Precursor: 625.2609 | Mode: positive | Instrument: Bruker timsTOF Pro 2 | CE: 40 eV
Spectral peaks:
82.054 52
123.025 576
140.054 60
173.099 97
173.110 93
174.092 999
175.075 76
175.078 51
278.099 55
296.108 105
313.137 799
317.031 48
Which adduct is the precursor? [2M+H]+
Which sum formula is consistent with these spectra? C18H17FN2O2
Assign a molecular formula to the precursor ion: C36H35F2N4O4+
Determine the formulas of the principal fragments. 296.108 C18H15FNO2+; 174.092 C11H12NO+; 82.054 C4H6N2+
2D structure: O=C1CCC(NC(=O)c2ccccc2F)C(c2ccccc2)N1
Molecule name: rac-2-fluoro-N-[(2R,3S)-6-oxo-2-phenylpiperidin-3-yl]benzamide
